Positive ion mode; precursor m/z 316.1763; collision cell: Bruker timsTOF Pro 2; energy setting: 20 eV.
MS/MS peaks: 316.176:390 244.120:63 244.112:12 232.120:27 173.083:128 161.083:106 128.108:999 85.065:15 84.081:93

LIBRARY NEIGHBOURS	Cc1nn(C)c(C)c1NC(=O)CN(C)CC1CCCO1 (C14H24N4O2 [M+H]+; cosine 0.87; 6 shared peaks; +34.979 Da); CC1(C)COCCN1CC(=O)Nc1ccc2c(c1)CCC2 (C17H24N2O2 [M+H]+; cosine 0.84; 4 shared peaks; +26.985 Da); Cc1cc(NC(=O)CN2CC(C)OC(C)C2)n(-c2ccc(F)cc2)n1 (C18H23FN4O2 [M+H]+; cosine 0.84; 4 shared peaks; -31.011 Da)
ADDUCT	[M+H]+
FORMULA	C16H21N5O2
FRAGMENTS	244.120 C12H14N5O+; 173.083 C9H9N4+; 161.083 C8H9N4+; 128.108 C7H14NO+; 84.081 C5H10N+
SMILES	CC(NC1CCOCC1)C(=O)Nc1ccc(-n2cncn2)cc1
